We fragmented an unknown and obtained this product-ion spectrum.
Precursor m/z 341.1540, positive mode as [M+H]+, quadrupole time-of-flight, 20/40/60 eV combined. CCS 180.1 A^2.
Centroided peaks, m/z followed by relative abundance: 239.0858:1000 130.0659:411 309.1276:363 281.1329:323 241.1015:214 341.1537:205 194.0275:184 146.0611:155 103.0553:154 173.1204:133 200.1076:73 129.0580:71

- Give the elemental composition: C16H24N2O4S
- Predicted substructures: amide; methoxy; sulfonamide; benzene ring
- Which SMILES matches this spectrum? COC(C)(C)C(=O)N1CCc2c(cccc2S(=O)(=O)N(C)C)C1
- Name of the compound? 2-(2-methoxy-2-methylpropanoyl)-N,N-dimethyl-1,2,3,4-tetrahydroisoquinoline-5-sulfonamide
